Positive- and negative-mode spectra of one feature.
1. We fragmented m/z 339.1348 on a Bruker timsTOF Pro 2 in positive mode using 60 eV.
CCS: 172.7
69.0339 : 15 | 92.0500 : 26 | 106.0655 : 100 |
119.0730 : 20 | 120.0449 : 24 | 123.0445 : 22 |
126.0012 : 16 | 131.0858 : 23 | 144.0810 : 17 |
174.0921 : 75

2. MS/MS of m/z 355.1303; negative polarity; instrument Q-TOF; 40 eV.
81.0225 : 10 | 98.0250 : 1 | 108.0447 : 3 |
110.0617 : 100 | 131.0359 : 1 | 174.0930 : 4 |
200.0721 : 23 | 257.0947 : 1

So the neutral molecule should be 356.1381 from 339.1348 as [M+H-H2O]+, 356.1376 from 355.1303 as [M-H]-.
Formula: C19H20N2O5
Fragments: from the [M-H]- precursor, 200.0721 C12H10NO2-; 174.0930 C11H12NO-; 110.0617 C6H8NO-
Smiles: Cc1oc(CNC(=O)Cc2ccc(N3CCCC3=O)cc2)cc1C(=O)O
